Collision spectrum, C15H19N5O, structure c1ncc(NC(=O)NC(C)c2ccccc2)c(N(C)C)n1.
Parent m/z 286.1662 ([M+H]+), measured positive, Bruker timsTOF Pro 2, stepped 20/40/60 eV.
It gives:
111.056|3%
124.051|3% [C5H6N3O+]
138.067|3%
139.098|5% [C6H11N4+]
165.078|100% [C7H9N4O+]
286.167|16% [C15H20N5O+]
